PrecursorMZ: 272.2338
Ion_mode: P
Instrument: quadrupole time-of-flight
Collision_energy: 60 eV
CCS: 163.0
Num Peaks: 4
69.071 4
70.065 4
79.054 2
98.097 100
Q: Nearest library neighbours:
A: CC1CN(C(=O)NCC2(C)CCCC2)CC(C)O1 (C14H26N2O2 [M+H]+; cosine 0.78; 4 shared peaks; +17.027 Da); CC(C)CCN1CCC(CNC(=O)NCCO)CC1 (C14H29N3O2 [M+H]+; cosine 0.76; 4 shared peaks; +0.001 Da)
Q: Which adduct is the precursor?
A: [M+H]+
Q: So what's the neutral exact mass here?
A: 271.2260
Q: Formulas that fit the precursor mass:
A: C14H29N3O2 (+2.0 ppm)
Q: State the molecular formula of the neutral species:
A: C14H29N3O2
Q: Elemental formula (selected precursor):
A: C14H30N3O2+
Q: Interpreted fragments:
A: 98.097 C6H12N+; 70.065 C4H8N+; 69.071 C5H9+
Q: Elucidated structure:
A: CCNC(=O)N1CCC(CN(CCO)C(C)C)CC1
